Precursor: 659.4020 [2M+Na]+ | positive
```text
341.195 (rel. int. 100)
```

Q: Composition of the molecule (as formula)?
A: C17H26N4O2
Q: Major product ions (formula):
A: 341.195 C17H26N4NaO2+
Q: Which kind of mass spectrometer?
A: Bruker timsTOF Pro 2
Q: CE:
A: 40 eV
Q: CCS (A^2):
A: 254.2
